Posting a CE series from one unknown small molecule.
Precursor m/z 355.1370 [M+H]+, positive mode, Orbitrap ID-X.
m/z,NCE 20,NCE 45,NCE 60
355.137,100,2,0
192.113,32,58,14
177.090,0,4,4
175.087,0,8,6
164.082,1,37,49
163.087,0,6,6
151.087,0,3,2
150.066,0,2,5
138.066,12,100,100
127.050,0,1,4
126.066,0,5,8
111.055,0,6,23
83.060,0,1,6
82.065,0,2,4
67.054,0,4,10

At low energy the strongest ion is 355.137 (C16H18F3N4O2+), but at high energy 138.066 (C6H8N3O+) outgrows it.
Give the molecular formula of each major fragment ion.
192.113 C10H14N3O+; 164.082 C8H10N3O+; 138.066 C6H8N3O+; 111.055 C5H7N2O+
Molecular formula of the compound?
C16H17F3N4O2
Canonical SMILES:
Cn1ccnc(N2CCC(COc3cccc(C(F)(F)F)n3)C2)c1=O
Substance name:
1-methyl-3-[3-({[6-(trifluoromethyl)pyridin-2-yl]oxy}methyl)pyrrolidin-1-yl]-1,2-dihydropyrazin-2-one
